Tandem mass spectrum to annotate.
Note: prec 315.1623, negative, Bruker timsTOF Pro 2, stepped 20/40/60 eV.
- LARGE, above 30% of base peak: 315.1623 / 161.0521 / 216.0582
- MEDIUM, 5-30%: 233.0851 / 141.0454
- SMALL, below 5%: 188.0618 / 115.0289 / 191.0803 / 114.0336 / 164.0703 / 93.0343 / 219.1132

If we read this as [M-H]-, the neutral should be 315.1623 + 1.0073 = 316.1696 Da.
At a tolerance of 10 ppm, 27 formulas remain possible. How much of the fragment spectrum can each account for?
C9H25FN6O3S +0.9 ppm, 58%
C17H21FN4O -1.1 ppm, 98%
C20H20N4 +2.5 ppm, 59%
C10H18F2N10 +3.7 ppm, 84%
C12H24N6O2S +4.5 ppm, 59%
Top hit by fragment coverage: C17H21FN4O [-1.1 ppm, RDBE 9]
Main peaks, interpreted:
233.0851 C11H10FN4O-, loss of C6H10
216.0582 C11H7FN3O-, loss of C6H13N
188.0618 C10H7FN3-, loss of C7H13NO
161.0521 C9H6FN2-, loss of C8H14N2O
141.0454 C9H5N2-, loss of C8H15FN2O
Interpreted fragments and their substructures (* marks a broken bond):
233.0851 *N(*)C(=O)NCc1ccc(-n2ccnc2)c(F)c1
216.0582 *C(=O)NCc1ccc(-n2ccnc2)c(F)c1
188.0618 *NCc1ccc(-n2ccnc2)c(F)c1
161.0521 *c1ccc(-n2ccnc2)c(F)c1
The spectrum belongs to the C17H21FN4O compound CC1(C)CCCN1C(=O)NCc1ccc(-n2ccnc2)c(F)c1.
